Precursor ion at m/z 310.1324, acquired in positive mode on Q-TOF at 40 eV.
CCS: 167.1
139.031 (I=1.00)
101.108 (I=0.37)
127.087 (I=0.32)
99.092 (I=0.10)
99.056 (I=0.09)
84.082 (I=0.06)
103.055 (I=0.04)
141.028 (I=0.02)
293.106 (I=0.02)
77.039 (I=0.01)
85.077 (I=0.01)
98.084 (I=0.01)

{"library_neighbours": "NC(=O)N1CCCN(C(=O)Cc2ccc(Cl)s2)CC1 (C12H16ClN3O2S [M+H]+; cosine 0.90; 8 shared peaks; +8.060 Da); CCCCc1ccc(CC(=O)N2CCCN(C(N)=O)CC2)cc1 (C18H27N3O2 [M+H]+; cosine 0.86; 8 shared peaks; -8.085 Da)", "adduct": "[M+H]+", "formula": "C15H20ClN3O2", "fragments": "139.031 C8H8Cl+; 127.087 C6H11N2O+; 101.108 C5H13N2+; 99.092 C5H11N2+; 99.056 C4H7N2O+", "rdbe": "7", "name": "4-[2-(2-chloro-3-methylphenyl)acetyl]-1,4-diazepane-1-carboxamide", "smiles": "Cc1cccc(CC(=O)N2CCCN(C(N)=O)CC2)c1Cl"}
